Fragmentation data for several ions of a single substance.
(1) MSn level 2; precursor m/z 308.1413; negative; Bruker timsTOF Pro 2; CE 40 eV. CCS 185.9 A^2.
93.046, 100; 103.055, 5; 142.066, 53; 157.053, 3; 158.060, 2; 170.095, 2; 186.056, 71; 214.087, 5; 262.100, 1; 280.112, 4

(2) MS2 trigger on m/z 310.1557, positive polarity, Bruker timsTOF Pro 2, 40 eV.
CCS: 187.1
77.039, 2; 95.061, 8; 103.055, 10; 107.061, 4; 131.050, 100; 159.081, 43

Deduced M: 309.1486 from 308.1413 as [M-H]-, 309.1484 from 310.1557 as [M+H]+.
formula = C18H19N3O2
fragments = from the [M-H]- precursor, 214.087 C13H12NO2-; 186.056 C11H8NO2-; 142.066 C10H8N-; 103.055 C8H7-; 93.046 C5H5N2-
name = 2-[(4-cyclobutylphenyl)formamido]-N-(pyridin-3-yl)acetamide
smiles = O=C(CNC(=O)c1ccc(C2CCC2)cc1)Nc1cccnc1
